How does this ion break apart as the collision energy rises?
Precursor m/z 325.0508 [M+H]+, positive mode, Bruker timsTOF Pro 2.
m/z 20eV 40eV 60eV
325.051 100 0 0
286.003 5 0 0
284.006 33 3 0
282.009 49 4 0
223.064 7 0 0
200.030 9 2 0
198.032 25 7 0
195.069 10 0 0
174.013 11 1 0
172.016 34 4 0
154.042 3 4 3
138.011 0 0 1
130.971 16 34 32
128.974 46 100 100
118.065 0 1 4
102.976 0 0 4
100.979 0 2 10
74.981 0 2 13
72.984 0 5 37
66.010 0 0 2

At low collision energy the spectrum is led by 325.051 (C15H15Cl2N2O2+); at high energy, 128.974 (C5H2ClO2+) takes over.
formula	C15H14Cl2N2O2
smiles	N1(C(=O)c2ccc(Cl)o2)CCN(c2cccc(Cl)c2)CC1
